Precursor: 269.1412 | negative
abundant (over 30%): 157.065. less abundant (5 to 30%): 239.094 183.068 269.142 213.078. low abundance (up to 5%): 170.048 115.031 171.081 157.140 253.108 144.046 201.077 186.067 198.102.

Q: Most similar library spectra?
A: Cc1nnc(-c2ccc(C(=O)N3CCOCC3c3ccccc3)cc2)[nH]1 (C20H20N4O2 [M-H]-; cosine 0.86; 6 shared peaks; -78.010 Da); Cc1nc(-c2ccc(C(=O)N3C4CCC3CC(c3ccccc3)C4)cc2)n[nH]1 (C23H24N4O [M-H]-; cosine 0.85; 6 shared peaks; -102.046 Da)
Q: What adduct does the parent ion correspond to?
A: [M-H]-
Q: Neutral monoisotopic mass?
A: 270.1481
Q: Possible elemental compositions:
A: C7H20ClFN8 (+0.5 ppm), C15H18N4O (+1.5 ppm), C12H19FN4O2 (-2.7 ppm), C13H23N2O2P (-4.6 ppm), C14H23ClN2O (-5.2 ppm); 16 CHNOPSFCl formulas within 10 ppm
Q: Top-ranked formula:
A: C15H18N4O
Q: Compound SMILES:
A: c1(C(=O)NC2CC2(C)C)ccc(-c2nnc(C)[nH]2)cc1
Q: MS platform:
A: Bruker timsTOF Pro 2
Q: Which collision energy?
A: 40 eV
Q: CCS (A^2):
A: 175.8
